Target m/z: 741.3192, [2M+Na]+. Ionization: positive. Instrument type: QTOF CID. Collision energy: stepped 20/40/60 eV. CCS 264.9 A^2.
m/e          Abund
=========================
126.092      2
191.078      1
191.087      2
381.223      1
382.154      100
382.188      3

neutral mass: 359.1645
formula: C19H22FN3O3
fragments: 382.154 C19H22FN3NaO3+
smiles: CNC(=O)C1CC(=O)N(C2CN(C(=O)C3(c4ccc(F)cc4)CC3)C2)C1
